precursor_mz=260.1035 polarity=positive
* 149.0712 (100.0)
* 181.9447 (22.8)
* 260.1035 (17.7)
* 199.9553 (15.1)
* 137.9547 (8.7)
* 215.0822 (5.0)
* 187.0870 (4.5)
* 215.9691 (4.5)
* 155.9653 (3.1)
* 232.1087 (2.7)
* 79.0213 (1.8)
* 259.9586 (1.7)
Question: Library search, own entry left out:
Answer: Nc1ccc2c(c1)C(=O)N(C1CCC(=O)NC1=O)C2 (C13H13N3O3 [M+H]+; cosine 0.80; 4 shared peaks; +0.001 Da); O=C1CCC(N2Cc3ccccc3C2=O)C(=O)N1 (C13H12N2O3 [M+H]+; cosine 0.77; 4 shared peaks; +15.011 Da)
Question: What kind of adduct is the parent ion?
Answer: [M+H]+
Question: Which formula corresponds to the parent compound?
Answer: C13H13N3O3
Question: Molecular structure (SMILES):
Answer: Nc1cccc2c1CN(C1CCC(=O)NC1=O)C2=O
Question: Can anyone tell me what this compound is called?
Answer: Lenalidomide
Question: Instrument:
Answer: Orbitrap ID-X
Question: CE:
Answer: NCE 15
